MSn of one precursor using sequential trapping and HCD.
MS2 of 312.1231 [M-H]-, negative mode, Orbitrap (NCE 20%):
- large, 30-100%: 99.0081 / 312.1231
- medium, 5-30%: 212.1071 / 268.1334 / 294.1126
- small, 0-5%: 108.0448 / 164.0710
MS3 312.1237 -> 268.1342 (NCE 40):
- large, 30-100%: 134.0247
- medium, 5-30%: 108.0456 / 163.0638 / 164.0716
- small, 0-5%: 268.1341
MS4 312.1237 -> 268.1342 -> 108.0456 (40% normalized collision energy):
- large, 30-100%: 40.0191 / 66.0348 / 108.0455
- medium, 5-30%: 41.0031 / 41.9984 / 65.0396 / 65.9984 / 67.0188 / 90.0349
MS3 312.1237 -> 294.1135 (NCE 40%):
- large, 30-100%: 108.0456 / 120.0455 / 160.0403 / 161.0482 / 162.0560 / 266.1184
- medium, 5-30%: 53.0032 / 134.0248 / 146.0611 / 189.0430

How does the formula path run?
C18H18NO4- -(CO2)-> C17H18NO2- -(C11H12O)-> C6H6NO-
C18H18NO4- -(H2O)-> C18H16NO3-
From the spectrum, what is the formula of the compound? C18H19NO4. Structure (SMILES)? O=C(O)CCC(=O)Nc1cccc(OCCc2ccccc2)c1.
